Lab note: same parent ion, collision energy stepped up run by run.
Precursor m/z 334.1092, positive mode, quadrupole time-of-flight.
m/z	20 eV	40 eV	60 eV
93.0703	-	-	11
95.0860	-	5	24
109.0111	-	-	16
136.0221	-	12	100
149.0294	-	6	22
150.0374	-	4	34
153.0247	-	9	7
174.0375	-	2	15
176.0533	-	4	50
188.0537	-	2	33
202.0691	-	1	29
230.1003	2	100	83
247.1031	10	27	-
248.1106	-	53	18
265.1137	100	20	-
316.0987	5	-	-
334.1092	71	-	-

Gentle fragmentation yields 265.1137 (C14H19NO2S+) as the main ion, while stronger fragmentation makes 136.0221 (C7H6NS+) the main ion.
1. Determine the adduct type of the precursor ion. [M+H]+
2. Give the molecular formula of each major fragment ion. 265.1137 C14H19NO2S+; 248.1106 C14H18NOS+; 230.1003 C14H16NS+; 176.0533 C10H10NS+; 174.0375 C10H8NS+; 150.0374 C8H8NS+; 149.0294 C8H7NS+; 136.0221 C7H6NS+
3. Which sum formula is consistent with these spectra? C15H18F3NO2S
4. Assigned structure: O=S(c1ccccc1N1CC2CCC(O)CC2C1)C(F)(F)F
5. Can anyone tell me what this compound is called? rac-(3aR,5R,7aS)-2-(2-trifluoromethanesulfinylphenyl)-octahydro-1H-isoindol-5-ol
